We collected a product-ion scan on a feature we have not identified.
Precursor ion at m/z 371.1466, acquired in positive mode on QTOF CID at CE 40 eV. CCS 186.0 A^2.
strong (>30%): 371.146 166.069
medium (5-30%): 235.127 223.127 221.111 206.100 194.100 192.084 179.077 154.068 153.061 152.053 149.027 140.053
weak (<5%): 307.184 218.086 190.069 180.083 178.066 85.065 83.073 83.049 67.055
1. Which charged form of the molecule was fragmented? [M+H]+
2. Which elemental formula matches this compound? C17H26N2O3S2
3. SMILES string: O=S(=O)(CC1CCOC1)N1CCCC(c2nc3c(s2)CCCC3)C1
